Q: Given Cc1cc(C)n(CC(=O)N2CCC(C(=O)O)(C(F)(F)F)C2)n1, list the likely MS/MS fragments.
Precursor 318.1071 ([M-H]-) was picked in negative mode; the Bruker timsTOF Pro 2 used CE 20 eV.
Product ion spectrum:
[274.115,8];[254.112,100];[214.096,4];[135.053,5];[114.035,6]
Collision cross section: 169.1
